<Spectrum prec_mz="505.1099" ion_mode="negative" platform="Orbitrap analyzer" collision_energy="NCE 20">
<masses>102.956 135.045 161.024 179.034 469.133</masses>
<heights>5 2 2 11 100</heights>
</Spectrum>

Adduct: [M+Cl]-
Neutral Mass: 470.1424
Formula: C21H26O12
Diagnostic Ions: 179.034 = caffeate
Rdbe: 9
Class: Phenylpropanoids and polyketides > Cinnamic acids and derivatives > Hydroxycinnamic acids and derivatives
Smiles: O=C(C=Cc1ccc(O)c(O)c1)OC1C(O)C=CC(OC2OC(CO)C(O)C(O)C2O)C1O
